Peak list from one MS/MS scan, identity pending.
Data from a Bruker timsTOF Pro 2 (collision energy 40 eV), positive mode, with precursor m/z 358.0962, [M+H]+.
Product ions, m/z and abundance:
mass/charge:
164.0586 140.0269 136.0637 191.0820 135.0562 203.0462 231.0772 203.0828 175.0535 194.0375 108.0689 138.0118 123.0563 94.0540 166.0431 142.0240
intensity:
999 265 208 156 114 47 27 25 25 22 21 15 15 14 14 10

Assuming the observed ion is [M+H]+, M is 358.0962 - 1.0073 = 357.0889 Da.
Accurate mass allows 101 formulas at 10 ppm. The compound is C18H16ClN3O3 (+2.5 ppm, 12 rings plus double bonds).
Breaking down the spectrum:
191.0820 C10H11N2O2+, loss of C8H6ClNO
140.0269 C7H7ClN+, loss of C11H10N2O3
135.0562 C7H7N2O+, loss of C11H10ClNO2
Which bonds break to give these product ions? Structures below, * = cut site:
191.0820 *CC(*)Nc1ccc2c(c1)OCC(=O)N2
140.0269 *CN(*)c1ccc(Cl)cc1
The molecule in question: 7-{[1-(4-chlorophenyl)-2-oxopyrrolidin-3-yl]amino}-3,4-dihydro-2H-1,4-benzoxazin-3-one (C18H16ClN3O3), SMILES O=C1COc2cc(NC3CCN(c4ccc(Cl)cc4)C3=O)ccc2N1.
Exact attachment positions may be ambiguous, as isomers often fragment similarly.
